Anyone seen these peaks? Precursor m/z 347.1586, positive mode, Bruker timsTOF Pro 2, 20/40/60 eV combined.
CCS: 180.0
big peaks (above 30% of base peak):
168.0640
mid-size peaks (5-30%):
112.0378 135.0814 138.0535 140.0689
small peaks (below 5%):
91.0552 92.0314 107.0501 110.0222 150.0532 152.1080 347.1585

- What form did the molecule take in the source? [M+H]+
- Neutral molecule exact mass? 346.1504
- Possible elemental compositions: C16H21F3N2O3 (+2.6 ppm), C12H20F2N8S (+3.9 ppm), C10H22F3N6O2P (+5.6 ppm), C11H22N8O3S (-6.5 ppm), C11H28ClN4O4P (-6.8 ppm); 67 CHNOPSFCl formulas within 10 ppm
- What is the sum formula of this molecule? C16H21F3N2O3
- Formula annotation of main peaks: 168.0640 C6H9F3NO+, 140.0689 C5H9F3N+, 112.0378 C3H5F3N+
- Write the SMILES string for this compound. CCOc1cccc(CNC(=O)C2COCCN2CC(F)(F)F)c1
